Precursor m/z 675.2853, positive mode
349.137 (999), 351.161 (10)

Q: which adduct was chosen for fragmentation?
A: [2M+Na]+
Q: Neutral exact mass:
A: 326.1467
Q: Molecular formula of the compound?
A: C14H17F3N6
Q: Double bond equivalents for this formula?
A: 8
Q: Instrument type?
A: Bruker timsTOF Pro 2
Q: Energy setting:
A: 20 eV
Q: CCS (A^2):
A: 234.7
